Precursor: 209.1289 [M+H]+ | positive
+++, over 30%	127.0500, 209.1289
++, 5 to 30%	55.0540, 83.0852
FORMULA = C11H16N2O2
FRAGMENTS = 127.0500 C5H7N2O2+; 83.0852 C6H11+; 55.0540 C4H7+
SMILES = Cc1c(C(=O)O)cnn1C1CCCCC1
INSTRUMENT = Orbitrap ID-X
COLLISION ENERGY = NCE 20
